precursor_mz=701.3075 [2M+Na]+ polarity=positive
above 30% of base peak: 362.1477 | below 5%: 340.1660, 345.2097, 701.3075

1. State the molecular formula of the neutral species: C19H21N3O3
2. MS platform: Bruker timsTOF Pro 2
3. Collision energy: 20 eV
4. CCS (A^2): 259.9
